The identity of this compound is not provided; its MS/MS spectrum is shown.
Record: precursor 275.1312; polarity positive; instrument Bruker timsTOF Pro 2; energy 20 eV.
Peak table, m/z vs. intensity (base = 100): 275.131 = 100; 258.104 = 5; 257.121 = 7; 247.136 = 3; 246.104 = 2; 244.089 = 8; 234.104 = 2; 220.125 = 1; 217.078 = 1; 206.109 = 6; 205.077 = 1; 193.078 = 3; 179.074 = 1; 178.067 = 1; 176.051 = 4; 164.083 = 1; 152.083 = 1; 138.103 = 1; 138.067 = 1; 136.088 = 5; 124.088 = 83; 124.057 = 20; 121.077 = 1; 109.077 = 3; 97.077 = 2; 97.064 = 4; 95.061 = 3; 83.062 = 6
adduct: [M+H]+
formula: C14H15FN4O
smiles: Cn1cc(NC2CCN(c3ccccc3F)C2=O)cn1
